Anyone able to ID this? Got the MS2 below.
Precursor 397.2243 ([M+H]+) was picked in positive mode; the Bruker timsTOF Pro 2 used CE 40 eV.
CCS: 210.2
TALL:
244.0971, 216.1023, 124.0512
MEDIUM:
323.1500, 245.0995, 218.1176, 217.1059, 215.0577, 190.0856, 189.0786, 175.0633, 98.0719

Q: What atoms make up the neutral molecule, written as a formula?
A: C22H28N4O3
Q: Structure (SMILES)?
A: CCOc1cc2c(c3[nH]c(C(=O)Nc4cc(C)nn4C(C)(C)C)cc13)OC(C)C2
Q: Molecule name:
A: N-(1-tert-butyl-3-methyl-1H-pyrazol-5-yl)-5-ethoxy-2-methyl-2H,3H,8H-furo[3,2-g]indole-7-carboxamide
